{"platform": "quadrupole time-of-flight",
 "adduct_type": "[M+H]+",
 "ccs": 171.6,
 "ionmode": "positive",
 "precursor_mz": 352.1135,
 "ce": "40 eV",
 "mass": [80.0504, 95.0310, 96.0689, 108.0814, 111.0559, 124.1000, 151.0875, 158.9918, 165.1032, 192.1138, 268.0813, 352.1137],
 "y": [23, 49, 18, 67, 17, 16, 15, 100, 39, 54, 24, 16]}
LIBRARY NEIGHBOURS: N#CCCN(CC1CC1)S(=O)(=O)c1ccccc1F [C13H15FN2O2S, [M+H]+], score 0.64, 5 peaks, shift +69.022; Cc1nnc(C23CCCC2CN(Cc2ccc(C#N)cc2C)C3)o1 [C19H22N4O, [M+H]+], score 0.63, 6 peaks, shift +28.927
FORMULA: C16H18FN3O3S
SMILES: N1(S(=O)(=O)c2ccccc2F)CC2CCCC2(c2nc(C)no2)C1
